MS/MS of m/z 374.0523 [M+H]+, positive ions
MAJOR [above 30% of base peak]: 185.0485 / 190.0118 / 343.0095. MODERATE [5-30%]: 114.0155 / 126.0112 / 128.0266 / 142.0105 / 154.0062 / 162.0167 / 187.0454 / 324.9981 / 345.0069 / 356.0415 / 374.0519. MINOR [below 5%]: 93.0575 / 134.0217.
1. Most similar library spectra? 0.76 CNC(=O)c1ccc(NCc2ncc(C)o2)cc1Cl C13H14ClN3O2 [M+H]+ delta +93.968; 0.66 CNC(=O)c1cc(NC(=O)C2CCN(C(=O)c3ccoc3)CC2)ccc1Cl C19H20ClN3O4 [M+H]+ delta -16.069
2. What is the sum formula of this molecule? C15H11ClF3N3O3
3. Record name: N-[4-chloro-3-(methylcarbamoyl)phenyl]-2-oxo-6-(trifluoromethyl)-1,2-dihydropyridine-3-carboxamide
4. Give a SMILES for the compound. c1(NC(=O)c2ccc(C(F)(F)F)[nH]c2=O)ccc(Cl)c(C(=O)NC)c1
5. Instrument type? Bruker timsTOF Pro 2
6. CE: stepped 20/40/60 eV
7. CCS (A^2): 181.6
